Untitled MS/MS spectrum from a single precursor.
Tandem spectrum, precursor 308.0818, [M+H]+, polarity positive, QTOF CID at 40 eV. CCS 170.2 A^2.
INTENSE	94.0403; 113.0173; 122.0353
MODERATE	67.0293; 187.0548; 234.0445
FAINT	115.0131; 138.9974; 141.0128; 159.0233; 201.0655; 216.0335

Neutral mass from [M+H]+: 308.0818 - 1.0073 = 307.0745 Da.
Of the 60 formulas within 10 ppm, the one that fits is C12H13N5O3S (+2.0 ppm, RDBE 9).
Subformula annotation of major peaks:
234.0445 C9H8N5OS+, loss of C3H6O2
187.0548 C7H11N2O2S+, loss of C5H3N3O
141.0128 C5H5N2OS+, loss of C7H9N3O2
122.0353 C5H4N3O+, loss of C7H10N2O2S
113.0173 C4H5N2S+, loss of C8H9N3O3
94.0403 C4H4N3+, loss of C8H10N2O3S
Conclusion: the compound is CCOC(=O)Cc1csc(NC(=O)c2nccnc2N)n1, formula C12H13N5O3S.
